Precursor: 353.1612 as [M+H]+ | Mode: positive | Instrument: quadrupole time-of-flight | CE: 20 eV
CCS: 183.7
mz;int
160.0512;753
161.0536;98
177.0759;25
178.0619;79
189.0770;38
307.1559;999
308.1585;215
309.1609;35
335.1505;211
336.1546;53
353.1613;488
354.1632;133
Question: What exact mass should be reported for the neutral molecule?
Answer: 352.1535
Question: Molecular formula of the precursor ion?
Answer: C19H21N4O3+
Question: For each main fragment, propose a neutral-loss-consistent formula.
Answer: 335.1505 C19H19N4O2+; 307.1559 C18H19N4O+; 189.0770 C9H9N4O+; 160.0512 C8H6N3O+
Question: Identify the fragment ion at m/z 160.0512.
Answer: C8H6N3O+
Question: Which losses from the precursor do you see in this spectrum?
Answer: H2O (water) to 335.1505; CH2O2 (formic acid (or H2O + CO)) to 307.1559
Question: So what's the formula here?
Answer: C19H20N4O3
Question: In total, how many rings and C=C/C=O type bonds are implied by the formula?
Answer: 12
Question: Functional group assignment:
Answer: carboxylic acid; amide; benzene ring
Question: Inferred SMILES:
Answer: CCC(CNC(=O)c1ccc2c(c1)nnn2C)(C(=O)O)c1ccccc1
